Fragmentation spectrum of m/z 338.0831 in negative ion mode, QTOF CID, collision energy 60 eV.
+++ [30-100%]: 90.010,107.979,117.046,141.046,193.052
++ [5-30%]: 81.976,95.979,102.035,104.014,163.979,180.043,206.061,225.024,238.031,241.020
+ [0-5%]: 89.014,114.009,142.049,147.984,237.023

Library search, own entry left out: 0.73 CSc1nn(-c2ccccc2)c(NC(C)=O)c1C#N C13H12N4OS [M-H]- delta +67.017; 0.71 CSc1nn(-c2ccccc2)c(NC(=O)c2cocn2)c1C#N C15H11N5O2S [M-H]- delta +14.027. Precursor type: [M-H]-. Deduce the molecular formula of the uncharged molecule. C15H13N7OS. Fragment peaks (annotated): 241.020 C11H5N4OS-; 237.023 C12H5N4S-; 225.024 C11H5N4S-; 193.052 C11H5N4-; 90.010 C4N3-. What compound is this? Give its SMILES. CSc1nn(-c2ccccc2)c(NC(=O)c2cnnn2C)c1C#N.
